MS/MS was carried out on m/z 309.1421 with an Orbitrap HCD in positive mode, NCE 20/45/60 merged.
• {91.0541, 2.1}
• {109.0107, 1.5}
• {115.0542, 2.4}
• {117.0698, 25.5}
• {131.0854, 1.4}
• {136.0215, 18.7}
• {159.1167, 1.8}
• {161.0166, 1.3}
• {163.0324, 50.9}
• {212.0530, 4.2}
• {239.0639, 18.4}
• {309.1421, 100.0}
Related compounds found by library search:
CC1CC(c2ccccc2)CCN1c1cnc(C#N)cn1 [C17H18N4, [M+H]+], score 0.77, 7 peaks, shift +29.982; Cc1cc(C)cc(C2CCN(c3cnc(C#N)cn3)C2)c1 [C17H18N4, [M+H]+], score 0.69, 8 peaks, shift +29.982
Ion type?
[M+H]+
Neutral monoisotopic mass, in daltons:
308.1347
Formula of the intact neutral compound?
C19H20N2S
Annotated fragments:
239.0639 C14H11N2S+; 212.0530 C13H10NS+; 163.0324 C8H7N2S+; 136.0215 C7H6NS+; 117.0698 C9H9+
Molecular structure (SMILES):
CC(C)C1CN2C(=NC1c1ccccc1)Sc1ccccc12
